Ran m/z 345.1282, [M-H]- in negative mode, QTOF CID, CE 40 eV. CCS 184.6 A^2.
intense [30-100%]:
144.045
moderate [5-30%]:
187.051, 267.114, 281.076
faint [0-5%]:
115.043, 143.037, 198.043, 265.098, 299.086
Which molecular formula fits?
C18H22N2O3S
Top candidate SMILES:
CCS(=O)C1CCCCC1NC(=O)c1cc2ccccc2c(=O)[nH]1
